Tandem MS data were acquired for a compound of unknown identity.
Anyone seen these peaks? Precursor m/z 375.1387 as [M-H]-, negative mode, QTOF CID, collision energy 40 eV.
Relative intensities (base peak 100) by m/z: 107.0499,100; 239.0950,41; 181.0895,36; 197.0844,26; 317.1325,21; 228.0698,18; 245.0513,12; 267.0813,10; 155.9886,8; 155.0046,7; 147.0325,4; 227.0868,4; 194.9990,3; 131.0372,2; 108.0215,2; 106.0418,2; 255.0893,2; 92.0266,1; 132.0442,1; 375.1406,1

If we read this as [M-H]-, the neutral should be 375.1387 + 1.0073 = 376.1460 Da.
Note: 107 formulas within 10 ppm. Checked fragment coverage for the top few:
C17H18F2N6O2 +0.1 ppm, 90%
C19H24N2O4S +0.8 ppm, 98%
C12H24N8O2S2 -1.0 ppm, 87%
C18H22FN4O2P -1.2 ppm, 96%
best_formula=C19H24N2O4S ppm_error=+0.8 rdbe=9
Here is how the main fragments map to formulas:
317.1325 C17H21N2O2S-, loss of C2H2O2
267.0813 C12H15N2O3S-, loss of C7H8O
245.0513 C13H11NO2S-, loss of C6H12NO2
239.0950 C15H13NO2-, loss of C4H10NO2S
107.0499 C7H7O-, loss of C12H16N2O3S
These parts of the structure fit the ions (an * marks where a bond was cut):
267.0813 *CC(=O)Nc1ccc(S(=O)(=O)N(C)C(C)C)cc1
239.0950 *c1ccc(NC(=O)COc2ccccc2C)cc1
107.0499 *Oc1ccccc1C
Match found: C19H24N2O4S / Cc1ccccc1OCC(=O)Nc1ccc(S(=O)(=O)N(C)C(C)C)cc1
